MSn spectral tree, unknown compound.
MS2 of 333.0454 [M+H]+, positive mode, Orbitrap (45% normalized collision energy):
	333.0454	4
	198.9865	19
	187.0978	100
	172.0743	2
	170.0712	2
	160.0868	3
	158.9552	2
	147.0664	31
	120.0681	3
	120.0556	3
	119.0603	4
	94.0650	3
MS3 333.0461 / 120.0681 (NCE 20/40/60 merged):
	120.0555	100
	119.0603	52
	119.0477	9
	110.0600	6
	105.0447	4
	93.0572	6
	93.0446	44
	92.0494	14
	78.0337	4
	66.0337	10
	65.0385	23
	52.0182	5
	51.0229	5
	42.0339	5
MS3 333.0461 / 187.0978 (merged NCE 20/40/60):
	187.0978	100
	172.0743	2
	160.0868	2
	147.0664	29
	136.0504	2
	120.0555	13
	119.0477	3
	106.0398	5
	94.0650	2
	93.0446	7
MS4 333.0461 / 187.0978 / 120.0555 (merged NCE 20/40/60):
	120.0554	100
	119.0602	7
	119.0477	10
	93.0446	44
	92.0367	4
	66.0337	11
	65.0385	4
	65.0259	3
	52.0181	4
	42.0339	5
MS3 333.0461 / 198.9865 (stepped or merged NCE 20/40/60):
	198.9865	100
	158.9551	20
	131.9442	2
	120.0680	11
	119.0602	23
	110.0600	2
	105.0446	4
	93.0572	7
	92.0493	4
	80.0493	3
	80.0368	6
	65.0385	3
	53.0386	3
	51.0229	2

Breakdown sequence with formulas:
C13H14BrN6+, minus C6H6BrN4 gives C7H8N2+
C13H14BrN6+, minus C3H3BrN2 gives C10H11N4+, minus C4H5N gives C6H6N3+
C13H14BrN6+, minus C6H6N4 gives C7H8BrN2+
FORMULA: C13H13BrN6
SMILES: Brc1cnn(CC2CN(c3nccn4nccc34)C2)c1
